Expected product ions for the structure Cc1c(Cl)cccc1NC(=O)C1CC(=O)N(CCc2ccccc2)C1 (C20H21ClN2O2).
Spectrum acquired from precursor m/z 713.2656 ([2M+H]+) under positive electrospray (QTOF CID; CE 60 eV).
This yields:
105.0707;46.0  134.0969;100.0
188.1053;10.2  216.1013;11.1
CCS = 258.2
